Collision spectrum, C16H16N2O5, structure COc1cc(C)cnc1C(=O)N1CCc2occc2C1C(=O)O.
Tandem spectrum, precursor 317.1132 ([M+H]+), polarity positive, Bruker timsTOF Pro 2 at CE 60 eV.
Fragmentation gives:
77.0386	3 [C6H5+]
81.0335	3 [C5H5O+]
83.0120	2 [C4H3O2+]
92.0498	100 [C6H6N+]
95.0140	6 [C5H3O2+]
106.0424	3 [C7H6O+]
122.0606	13 [C7H8NO+]
